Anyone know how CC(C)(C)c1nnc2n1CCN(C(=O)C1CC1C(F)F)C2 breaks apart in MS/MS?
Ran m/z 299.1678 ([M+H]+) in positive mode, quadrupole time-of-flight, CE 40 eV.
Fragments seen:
181.145 / 999, 138.103 / 738, 119.030 / 554, 91.035 / 407, 299.169 / 169, 71.029 / 105, 84.081 / 72, 125.083 / 55
164.118 / 33, 99.023 / 33, 126.102 / 22, 207.125 / 21
CCS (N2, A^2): 168.7
